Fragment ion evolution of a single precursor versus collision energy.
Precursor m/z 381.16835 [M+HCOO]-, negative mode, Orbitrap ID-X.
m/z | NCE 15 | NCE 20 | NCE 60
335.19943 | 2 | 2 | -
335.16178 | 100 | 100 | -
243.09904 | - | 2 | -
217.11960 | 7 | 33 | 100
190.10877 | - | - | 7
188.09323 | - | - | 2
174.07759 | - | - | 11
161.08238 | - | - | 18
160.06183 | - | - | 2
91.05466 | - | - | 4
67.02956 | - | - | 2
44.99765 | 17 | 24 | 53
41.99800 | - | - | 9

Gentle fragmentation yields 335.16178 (C18H19N6O-) as the main ion, while stronger fragmentation makes 217.11960 (C10H13N6-) the main ion.
{"fragments": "335.16178 C18H19N6O-; 217.11960 C10H13N6-; 174.07759 C8H8N5-; 161.08238 C8H9N4-", "formula": "C18H20N6O", "smiles": "Cc1nc(NCCNC(=O)Cc2ccccc2)cc(-n2cccn2)n1"}
